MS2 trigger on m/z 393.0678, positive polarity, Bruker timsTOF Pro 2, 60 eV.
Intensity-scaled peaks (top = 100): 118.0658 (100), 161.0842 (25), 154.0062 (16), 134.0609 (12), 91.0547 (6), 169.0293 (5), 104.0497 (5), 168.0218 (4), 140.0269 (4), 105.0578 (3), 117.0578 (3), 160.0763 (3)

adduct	[M+H]+
neutral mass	392.0598
precursor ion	C18H18ClN2O4S+
fragments	154.0062 C7H5ClNO+, 134.0609 C8H8NO+, 118.0658 C8H8N+, 104.0497 C7H6N+, 91.0547 C7H7+
diagnostic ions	91.0547 = benzyl/tropylium
formula	C18H17ClN2O4S
rdbe	11
groups	amide, aniline nitrogen, sulfonamide, benzene ring, aryl chloride
smiles	O=C(C)N1CCc2cc(S(=O)(=O)N3CCOc4ccc(Cl)cc43)ccc21
